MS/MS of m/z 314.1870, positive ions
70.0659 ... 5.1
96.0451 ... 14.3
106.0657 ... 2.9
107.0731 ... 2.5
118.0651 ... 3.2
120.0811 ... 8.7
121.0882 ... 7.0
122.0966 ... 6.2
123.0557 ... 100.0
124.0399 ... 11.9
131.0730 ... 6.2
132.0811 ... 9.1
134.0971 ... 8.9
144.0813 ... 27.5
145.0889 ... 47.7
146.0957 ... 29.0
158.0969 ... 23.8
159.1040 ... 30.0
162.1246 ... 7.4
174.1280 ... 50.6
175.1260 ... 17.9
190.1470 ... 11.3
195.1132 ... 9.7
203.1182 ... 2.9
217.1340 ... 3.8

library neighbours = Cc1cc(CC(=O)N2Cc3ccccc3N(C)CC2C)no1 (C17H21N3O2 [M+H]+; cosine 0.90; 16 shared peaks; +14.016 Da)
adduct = [M+H]+
formula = C18H23N3O2
fragments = 174.1280 C12H16N+, 159.1040 C11H13N+, 158.0969 C11H12N+, 146.0957 C10H12N+, 145.0889 C10H11N+, 144.0813 C10H10N+, 123.0557 C6H7N2O+, 96.0451 C5H6NO+
smiles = CCC1CN(C)c2ccccc2CN1C(=O)Cc1cc(C)on1
instrument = Bruker timsTOF Pro 2
collision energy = 40 eV
ccs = 171.2
